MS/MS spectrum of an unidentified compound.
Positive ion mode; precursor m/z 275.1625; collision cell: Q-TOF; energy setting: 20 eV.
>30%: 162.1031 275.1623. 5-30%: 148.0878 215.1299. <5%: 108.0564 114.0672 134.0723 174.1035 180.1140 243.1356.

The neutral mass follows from [M+H]+ as 275.1625 - 1.0073 = 274.1552 Da.
For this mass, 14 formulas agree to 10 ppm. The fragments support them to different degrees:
C15H21F3O +2.8 ppm, 88%
C13H18N6O +3.7 ppm, 100%
C17H22O3 -6.1 ppm, 90%
C8H18F4N6 +8.4 ppm, 69%
C12H22N2O5 +8.6 ppm, 15%
Best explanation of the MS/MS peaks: C13H18N6O (+3.7 ppm, RDBE 8).
Here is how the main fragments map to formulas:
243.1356 C12H15N6+, loss of methanol (CH4O)
180.1140 C9H14N3O+, loss of C4H5N3
162.1031 C9H12N3+, loss of C4H7N3O
148.0878 C8H10N3+, loss of C5H9N3O
Fragment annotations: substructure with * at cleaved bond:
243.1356 *Cc1n[nH]c(C2CCCCN2c2ncccn2)n1
180.1140 *CCCCC(*)c1nc(COC)n[nH]1
162.1031 *C1CCCCN1c1ncccn1
148.0878 *CCCCN(*)c1ncccn1
Our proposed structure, COCc1n[nH]c(C2CCCCN2c2ncccn2)n1, matches the formula C13H18N6O.
